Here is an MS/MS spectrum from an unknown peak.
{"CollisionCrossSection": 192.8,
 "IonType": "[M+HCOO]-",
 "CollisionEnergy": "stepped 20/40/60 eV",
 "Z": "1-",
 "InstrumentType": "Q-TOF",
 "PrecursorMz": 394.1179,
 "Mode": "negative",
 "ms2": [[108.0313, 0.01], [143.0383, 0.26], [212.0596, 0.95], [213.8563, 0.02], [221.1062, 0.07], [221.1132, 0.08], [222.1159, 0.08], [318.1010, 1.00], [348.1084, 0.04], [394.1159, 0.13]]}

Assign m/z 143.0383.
C6H8ClN2-
Identify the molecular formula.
C17H20ClN3O3
Sum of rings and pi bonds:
9
Structure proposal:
Cc1nn(CC(=O)N2CCOc3ccccc3C2CO)c(C)c1Cl
